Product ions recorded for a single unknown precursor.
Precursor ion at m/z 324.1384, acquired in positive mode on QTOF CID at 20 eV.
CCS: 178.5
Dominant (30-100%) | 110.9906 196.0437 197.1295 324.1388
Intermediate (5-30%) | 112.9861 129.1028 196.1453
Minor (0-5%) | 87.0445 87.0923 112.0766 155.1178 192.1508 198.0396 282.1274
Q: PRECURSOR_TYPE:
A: [M+H]+
Q: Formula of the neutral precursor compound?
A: C15H21N3O3S
Q: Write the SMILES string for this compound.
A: C(=O)(CCCNC(=O)c1ccsc1)N1CCN(C(C)=O)CC1
Q: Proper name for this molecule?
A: N-[4-(4-acetylpiperazin-1-yl)-4-oxobutyl]thiophene-3-carboxamide
